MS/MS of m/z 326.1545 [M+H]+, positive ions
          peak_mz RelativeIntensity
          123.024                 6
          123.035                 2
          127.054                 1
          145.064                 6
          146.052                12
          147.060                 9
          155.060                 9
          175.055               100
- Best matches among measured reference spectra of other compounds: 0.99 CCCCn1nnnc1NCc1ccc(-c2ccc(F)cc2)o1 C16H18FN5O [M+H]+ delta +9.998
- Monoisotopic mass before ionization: 325.1478
- Molecular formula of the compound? C20H20FNO2
- Formula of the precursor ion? C20H21FNO2+
- Canonical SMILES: CC(NCc1ccc(-c2ccc(F)cc2)o1)C(O)c1ccccc1
- Instrument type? Orbitrap ID-X
- CE: stepped or merged NCE 15/20/60
